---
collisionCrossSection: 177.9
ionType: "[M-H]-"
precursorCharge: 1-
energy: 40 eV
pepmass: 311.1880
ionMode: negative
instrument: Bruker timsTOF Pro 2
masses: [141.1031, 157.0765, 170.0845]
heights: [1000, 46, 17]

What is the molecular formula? C18H24N4O
What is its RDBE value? 9
Detected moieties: amide, tertiary amine, benzene ring, piperidine, pyrazole
Annotation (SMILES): Cc1ccc(-c2n[nH]cc2CN2CC(C(N)=O)CCC2C)cc1
Which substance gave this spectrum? 6-methyl-1-{[3-(4-methylphenyl)-1H-pyrazol-4-yl]methyl}piperidine-3-carboxamide
